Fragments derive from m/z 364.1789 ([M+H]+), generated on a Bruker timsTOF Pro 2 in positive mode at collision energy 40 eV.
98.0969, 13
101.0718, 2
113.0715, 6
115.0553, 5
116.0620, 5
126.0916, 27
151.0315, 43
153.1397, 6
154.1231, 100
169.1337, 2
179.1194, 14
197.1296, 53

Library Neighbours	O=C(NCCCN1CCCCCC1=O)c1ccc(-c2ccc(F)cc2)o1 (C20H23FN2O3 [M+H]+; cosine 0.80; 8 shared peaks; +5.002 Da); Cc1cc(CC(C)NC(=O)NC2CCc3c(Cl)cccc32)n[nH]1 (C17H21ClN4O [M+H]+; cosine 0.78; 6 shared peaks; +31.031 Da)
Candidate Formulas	C19H26ClN3O2 (+0.7 ppm), C12H28F2N3O5P (-5.1 ppm), C10H27FN5O6P (+9.2 ppm), C19H25NO6 (+9.5 ppm); 55 CHNOPSFCl formulas within 10 ppm
Formula	C19H26ClN3O2
Groups	alcohol, secondary amine, benzene ring, pyrazole, aryl chloride
Smiles	c1(Cn2nc(C)c(CNCC3(O)CCOCC3)c2C)ccccc1Cl
